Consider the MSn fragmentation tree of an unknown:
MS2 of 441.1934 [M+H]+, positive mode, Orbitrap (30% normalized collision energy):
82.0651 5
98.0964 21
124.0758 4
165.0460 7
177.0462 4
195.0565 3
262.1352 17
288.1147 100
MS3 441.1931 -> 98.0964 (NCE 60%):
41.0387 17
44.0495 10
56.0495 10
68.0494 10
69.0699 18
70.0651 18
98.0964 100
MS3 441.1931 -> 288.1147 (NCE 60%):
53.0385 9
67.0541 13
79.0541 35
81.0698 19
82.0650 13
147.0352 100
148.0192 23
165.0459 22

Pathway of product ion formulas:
C23H26FN4O4+ -(C17H14FN3O4)-> C6H12N+
C23H26FN4O4+ -(C8H11NO2)-> C15H15FN3O2+
Formula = C23H25FN4O4
Smiles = COc1ccc(NC(=O)N2CCC(Cn3cnc4cc(F)ccc4c3=O)CC2)c(OC)c1
